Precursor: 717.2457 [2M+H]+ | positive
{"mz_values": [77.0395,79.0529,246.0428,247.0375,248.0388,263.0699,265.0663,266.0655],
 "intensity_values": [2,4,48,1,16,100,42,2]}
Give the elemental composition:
C18H19ClN4O2
Identify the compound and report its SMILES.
O=C(NC1C=CC(CO)C1)c1nc(C2CC2)n(-c2ccccc2Cl)n1
Instrument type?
Bruker timsTOF Pro 2
CE:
60 eV
Collision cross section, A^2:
262.9
